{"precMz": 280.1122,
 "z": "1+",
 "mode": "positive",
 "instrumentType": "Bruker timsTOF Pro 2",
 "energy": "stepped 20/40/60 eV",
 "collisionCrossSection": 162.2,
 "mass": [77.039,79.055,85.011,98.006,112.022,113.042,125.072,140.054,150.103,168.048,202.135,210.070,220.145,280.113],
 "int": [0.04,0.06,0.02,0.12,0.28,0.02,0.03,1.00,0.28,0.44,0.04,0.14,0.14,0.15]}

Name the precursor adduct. [M+H]+. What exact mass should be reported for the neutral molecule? 279.1041. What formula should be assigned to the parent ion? C13H18N3O2S+. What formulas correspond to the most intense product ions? 210.070 C9H12N3OS+; 168.048 C8H10NOS+; 140.054 C7H10NS+; 112.022 C5H6NS+; 98.006 C4H4NS+. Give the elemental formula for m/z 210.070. C9H12N3OS+. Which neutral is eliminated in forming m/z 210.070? C4H6O. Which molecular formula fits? C13H17N3O2S. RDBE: 7. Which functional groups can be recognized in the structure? thiazole. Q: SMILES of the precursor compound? CC(C)c1nc(Cn2c3c(sc2=O)CCCC3)no1.
